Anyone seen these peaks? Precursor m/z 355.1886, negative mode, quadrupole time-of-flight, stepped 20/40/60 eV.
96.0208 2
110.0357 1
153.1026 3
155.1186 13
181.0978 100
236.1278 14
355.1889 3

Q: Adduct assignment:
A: [M-H]-
Q: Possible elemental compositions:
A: C14H29FN2O7 (0.0 ppm), C18H24N6O2 (-0.6 ppm), C20H27F3O2 (-1.2 ppm), C16H34FO3PS (+2.4 ppm), C13H30FN4O4P (-8.4 ppm); 44 CHNOPSFCl formulas within 10 ppm
Q: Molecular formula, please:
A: C18H24N6O2
Q: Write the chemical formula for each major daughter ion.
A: 181.0978 C9H13N2O2-, 155.1186 C8H15N2O-, 153.1026 C8H13N2O-
Q: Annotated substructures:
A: amide; urea; benzene ring
Q: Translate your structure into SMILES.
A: O=C(CNC(=O)Nc1cn(Cc2ccccc2)nn1)NC1CCCCC1
Q: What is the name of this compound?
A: 2-{[(1-benzyl-1H-1,2,3-triazol-4-yl)carbamoyl]amino}-N-cyclohexylacetamide
